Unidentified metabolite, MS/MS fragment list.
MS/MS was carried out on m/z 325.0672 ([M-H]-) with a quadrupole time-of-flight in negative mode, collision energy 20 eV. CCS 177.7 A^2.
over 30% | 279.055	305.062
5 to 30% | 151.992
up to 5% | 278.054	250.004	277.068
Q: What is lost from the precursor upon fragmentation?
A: FH (hydrogen fluoride) to 305.062
Q: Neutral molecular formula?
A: C14H13ClF2N4O
Q: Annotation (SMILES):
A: O=C(c1cc(F)c(Cl)cc1F)N1CCCCC1c1nc[nH]n1
